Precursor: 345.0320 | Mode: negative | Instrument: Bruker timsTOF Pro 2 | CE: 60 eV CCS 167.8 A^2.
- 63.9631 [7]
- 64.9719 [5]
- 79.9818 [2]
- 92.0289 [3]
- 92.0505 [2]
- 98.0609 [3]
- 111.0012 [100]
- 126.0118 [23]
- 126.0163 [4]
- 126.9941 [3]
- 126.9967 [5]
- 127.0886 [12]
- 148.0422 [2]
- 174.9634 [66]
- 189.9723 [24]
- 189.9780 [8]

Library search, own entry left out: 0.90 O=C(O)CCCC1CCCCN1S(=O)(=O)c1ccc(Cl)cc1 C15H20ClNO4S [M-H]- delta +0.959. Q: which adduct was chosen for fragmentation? [M-H]-. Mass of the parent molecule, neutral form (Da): 346.0390. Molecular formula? C13H15ClN2O5S. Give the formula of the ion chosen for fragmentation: C13H14ClN2O5S-. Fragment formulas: 189.9723 C6H5ClNO2S-; 174.9634 C6H4ClO2S-; 127.0886 C6H11N2O-; 126.9941 C6H4ClO-; 111.0012 C6H4Cl-; 64.9719 HO2S-; 63.9631 O2S-. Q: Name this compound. 4-[(3-carbamoylpiperidin-1-yl)sulfonyl]-3-chlorobenzoic acid. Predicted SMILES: NC(=O)C1CCCN(S(=O)(=O)c2ccc(C(=O)O)cc2Cl)C1.
